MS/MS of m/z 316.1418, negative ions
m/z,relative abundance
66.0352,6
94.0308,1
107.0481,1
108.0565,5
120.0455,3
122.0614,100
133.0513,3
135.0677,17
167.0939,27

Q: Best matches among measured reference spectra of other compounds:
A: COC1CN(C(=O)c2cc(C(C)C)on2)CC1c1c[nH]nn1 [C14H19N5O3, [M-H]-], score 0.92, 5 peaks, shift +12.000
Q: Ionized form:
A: [M-H]-
Q: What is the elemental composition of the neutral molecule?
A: C15H19N5O3
Q: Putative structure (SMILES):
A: n1nc(C2CN(C(=O)c3noc4c3CCCC4)CC2OC)c[nH]1
Q: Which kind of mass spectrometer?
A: Bruker timsTOF Pro 2
Q: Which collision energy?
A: 40 eV
Q: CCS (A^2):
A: 174.0
